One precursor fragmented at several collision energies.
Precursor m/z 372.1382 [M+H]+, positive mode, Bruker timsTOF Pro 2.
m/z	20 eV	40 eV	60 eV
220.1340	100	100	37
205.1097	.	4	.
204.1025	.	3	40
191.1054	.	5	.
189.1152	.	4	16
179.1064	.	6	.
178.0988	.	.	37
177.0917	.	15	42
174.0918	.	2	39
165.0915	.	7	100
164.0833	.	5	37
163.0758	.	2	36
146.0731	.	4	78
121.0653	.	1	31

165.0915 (C10H13O2+) becomes the base peak at high energy, while 220.1340 (C13H18NO2+) holds that role at low energy.
{"fragments": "220.1340 C13H18NO2+, 204.1025 C12H14NO2+, 189.1152 C12H15NO+, 177.0917 C11H13O2+, 174.0918 C11H12NO+, 165.0915 C10H13O2+, 163.0758 C10H11O2+, 121.0653 C8H9O+", "formula": "C19H21N3O3S", "smiles": "COc1cc2c(cc1OC)CN(C(C)c1nc(-c3cccs3)no1)CC2"}
